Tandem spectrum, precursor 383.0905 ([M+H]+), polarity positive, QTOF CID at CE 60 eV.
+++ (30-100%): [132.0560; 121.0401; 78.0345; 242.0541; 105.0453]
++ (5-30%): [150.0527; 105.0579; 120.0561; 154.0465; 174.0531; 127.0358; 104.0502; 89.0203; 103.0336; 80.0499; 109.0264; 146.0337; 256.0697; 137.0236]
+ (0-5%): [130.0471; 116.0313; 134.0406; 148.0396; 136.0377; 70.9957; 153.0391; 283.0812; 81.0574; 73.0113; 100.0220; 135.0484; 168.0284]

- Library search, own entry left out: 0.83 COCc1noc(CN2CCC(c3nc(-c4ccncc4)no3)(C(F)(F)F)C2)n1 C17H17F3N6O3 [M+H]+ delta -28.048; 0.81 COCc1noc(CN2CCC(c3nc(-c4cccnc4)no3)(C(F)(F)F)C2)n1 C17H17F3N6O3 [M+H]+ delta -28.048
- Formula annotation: C15H13F3N6OS
- Precursor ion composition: C15H14F3N6OS+
- Which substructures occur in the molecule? tertiary amine; pyridine; pyrrolidine; trifluoromethyl
- Elucidated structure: c1(-c2noc(C3(C(F)(F)F)CCN(Cc4cnns4)C3)n2)cccnc1
